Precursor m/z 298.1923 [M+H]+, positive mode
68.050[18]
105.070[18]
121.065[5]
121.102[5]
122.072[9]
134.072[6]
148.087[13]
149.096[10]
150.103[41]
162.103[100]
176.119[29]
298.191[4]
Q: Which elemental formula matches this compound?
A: C18H23N3O
Q: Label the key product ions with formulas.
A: 176.119 C10H14N3+; 162.103 C9H12N3+; 150.103 C8H12N3+; 148.087 C8H10N3+; 105.070 C8H9+
Q: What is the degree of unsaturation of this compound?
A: 9
Q: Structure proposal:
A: Cc1ccc(C)c(OCCn2nc(C3CC3)nc2C2CC2)c1
Q: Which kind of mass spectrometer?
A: Bruker timsTOF Pro 2
Q: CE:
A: 40 eV
Q: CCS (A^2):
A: 174.5
